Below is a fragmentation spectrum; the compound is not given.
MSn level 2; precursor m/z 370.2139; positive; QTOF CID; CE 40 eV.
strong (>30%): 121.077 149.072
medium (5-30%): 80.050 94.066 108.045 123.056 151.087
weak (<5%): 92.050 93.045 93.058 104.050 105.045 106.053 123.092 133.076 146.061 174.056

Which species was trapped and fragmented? [M+H]+
Anyone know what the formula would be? C21H27N3O3
Substructure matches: amide; benzene ring; pyrazole
SMILES: CCOc1cc2c(cc1OCC)CN(C(=O)c1cn(C)nc1C1CC1)CC2
Any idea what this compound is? 2-(3-cyclopropyl-1-methyl-1H-pyrazole-4-carbonyl)-6,7-diethoxy-1,2,3,4-tetrahydroisoquinoline
